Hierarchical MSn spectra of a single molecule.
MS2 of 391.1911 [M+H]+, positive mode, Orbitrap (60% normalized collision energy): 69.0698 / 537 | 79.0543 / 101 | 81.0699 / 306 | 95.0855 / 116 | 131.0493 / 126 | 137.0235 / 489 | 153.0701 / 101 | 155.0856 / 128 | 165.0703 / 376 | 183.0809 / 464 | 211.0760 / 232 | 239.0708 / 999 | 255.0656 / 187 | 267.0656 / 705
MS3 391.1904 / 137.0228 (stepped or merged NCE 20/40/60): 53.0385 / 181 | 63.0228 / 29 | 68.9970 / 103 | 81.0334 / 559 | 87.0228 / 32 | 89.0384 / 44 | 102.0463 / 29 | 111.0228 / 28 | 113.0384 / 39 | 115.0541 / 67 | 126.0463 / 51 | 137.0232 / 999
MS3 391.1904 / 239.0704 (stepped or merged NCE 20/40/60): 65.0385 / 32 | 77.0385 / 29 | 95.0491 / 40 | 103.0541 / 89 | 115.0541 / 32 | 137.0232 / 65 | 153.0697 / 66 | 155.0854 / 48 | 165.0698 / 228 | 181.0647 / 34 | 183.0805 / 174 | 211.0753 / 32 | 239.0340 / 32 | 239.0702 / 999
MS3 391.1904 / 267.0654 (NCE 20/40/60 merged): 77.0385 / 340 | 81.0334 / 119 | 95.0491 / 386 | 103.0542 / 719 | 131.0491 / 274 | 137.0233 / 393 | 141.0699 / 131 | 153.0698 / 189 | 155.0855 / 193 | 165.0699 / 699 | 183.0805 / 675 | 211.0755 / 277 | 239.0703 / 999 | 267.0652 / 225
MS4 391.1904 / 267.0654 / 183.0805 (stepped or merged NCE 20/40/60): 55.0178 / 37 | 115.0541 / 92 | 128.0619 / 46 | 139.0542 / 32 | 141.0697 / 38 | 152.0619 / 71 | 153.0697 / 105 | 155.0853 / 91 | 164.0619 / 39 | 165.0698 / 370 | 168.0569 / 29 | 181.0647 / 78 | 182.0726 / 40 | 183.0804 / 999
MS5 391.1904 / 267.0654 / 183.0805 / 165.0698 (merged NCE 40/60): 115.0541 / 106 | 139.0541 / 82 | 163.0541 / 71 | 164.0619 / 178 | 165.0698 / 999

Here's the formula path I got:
C25H27O4+, minus C10H16O gives C15H11O3+
C25H27O4+, minus C9H16 gives C16H11O4+
- What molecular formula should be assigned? C25H26O4
- Classify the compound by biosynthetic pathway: Shikimates and Phenylpropanoids / Isoflavonoids
- Assigned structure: CC(C)=CCCC(C)=CCc1cc(-c2coc3cc(O)ccc3c2=O)ccc1O
- Which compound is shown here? Corylifol A
- Which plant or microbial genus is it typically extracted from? Cullen
